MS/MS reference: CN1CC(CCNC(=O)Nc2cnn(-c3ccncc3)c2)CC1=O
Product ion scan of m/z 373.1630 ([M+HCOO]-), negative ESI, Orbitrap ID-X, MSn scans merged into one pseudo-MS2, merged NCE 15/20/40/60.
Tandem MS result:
159.068 [1.000][C8H7N4-]  327.157 [0.688][C16H19N6O2-]  132.057 [0.506]  131.049 [0.074]  44.998 [0.040]  185.047 [0.028][C9H5N4O-]
